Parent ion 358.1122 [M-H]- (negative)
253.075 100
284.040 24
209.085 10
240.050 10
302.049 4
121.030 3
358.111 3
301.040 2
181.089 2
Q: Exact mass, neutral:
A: 359.1191
Q: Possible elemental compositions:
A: C19H21NO4S (+1.0 ppm), C9H22FN7O3S2 (-4.1 ppm), C11H26ClN5O2S2 (-6.0 ppm), C12H21F3N3O4P (-7.5 ppm); 84 CHNOPSFCl formulas within 10 ppm
Q: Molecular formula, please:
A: C19H21NO4S
Q: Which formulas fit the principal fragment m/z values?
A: 302.049 C15H12NO4S-, 284.040 C15H10NO3S-, 253.075 C15H11NO3-, 240.050 C14H10NOS-, 121.030 C7H5O2-
Q: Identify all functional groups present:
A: carboxylic acid; amide; benzene ring
Q: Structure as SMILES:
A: CC(C)(C)S(=O)Cc1cccc(NC(=O)c2ccc(C(=O)O)cc2)c1
Q: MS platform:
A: Bruker timsTOF Pro 2
Q: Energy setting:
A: stepped 20/40/60 eV
Q: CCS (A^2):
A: 194.2
